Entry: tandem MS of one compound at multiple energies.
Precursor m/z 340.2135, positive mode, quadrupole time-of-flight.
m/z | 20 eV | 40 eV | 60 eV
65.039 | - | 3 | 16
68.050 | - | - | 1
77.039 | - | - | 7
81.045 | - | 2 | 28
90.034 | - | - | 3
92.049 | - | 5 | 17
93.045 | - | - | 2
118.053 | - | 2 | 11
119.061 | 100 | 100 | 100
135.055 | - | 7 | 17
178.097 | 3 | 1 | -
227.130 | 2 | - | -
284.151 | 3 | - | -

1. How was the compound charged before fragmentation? [M+H]+
2. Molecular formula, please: C19H25N5O
3. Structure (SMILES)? C#CCn1cc(CN(C)C(=O)c2cc(C3CC3)n(C(C)(C)C)n2)cn1
